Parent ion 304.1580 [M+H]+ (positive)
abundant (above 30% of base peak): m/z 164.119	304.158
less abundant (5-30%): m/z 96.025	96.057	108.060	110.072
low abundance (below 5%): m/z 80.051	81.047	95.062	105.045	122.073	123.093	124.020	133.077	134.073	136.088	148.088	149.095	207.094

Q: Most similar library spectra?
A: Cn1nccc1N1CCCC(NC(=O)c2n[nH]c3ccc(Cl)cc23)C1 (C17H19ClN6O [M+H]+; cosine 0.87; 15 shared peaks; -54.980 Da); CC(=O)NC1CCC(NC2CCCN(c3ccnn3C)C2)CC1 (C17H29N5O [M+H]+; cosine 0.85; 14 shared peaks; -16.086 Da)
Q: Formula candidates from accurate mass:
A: C17H22ClN3 (+1.6 ppm), C9H20F3N5O3 (-3.6 ppm), C15H18FN5O (+3.9 ppm), C12H24F3NO2S (+9.0 ppm); 21 CHNOPSFCl formulas within 10 ppm
Q: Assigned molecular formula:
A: C15H18FN5O
Q: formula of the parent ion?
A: C15H19FN5O+
Q: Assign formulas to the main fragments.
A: 96.025 C5H3FN+
Q: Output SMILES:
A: Cn1nccc1N1CCCC(NC(=O)c2ccc(F)cn2)C1
Q: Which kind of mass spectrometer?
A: Bruker timsTOF Pro 2
Q: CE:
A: 20/40/60 eV combined
Q: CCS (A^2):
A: 170.4
